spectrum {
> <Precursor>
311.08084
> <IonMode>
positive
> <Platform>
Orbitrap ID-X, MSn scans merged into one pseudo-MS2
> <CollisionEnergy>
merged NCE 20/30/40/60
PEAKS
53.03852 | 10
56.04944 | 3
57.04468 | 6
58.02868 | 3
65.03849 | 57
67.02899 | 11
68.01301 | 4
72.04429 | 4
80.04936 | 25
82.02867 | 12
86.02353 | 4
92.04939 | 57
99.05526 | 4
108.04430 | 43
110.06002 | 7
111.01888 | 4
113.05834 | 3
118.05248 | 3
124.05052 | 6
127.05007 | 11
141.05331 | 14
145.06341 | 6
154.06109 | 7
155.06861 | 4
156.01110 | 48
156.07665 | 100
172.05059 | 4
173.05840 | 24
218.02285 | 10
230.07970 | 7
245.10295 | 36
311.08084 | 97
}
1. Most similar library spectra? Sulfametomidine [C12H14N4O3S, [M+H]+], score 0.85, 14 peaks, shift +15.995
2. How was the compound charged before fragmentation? [M+H]+
3. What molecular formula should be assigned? C12H14N4O4S
4. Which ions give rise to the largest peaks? 156.07665 C6H10N3O2+, 156.01110 C6H6NO2S+, 92.04939 C6H6N+
5. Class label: Benzenoids > Benzene and substituted derivatives > Benzenesulfonamides
6. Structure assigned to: sulfadimethoxine
7. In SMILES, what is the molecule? c1cc(S(=O)(=O)Nc2cc(OC)nc(OC)n2)ccc1N
